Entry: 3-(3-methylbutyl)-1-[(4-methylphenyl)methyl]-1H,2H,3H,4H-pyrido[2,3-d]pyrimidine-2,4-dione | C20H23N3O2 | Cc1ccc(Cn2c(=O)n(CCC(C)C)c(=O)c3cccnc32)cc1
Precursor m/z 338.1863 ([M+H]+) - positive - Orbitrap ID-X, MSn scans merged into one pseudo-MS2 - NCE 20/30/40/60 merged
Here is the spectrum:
{"mz": [51.023,77.038,79.054,95.049,103.054,105.070,234.124,338.186],
 "intensity": [23,26,24,16,12,100,21,17],
 "ann": ["","C6H5+","C6H7+","","C8H7+","C8H9+","C12H16N3O2+","C20H24N3O2+"]}
